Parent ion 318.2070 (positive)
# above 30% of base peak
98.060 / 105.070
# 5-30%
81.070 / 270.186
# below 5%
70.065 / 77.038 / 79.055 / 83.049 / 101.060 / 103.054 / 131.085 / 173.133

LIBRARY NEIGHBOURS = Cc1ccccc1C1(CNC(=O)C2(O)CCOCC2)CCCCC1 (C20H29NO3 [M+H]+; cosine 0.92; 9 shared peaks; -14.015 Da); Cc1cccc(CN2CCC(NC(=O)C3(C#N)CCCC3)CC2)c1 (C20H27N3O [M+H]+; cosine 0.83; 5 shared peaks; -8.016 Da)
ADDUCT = [M+H]+
FORMULA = C19H27NO3
FRAGMENTS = 270.186 C18H24NO+; 105.070 C8H9+; 98.060 C5H8NO+; 81.070 C6H9+; 79.055 C6H7+
SMILES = Cc1cccc(C2(CNC(=O)C3(O)CCOCC3)CCCC2)c1
NAME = 4-hydroxy-N-{[1-(3-methylphenyl)cyclopentyl]methyl}oxane-4-carboxamide
INSTRUMENT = Bruker timsTOF Pro 2
COLLISION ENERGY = 40 eV
CCS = 176.0
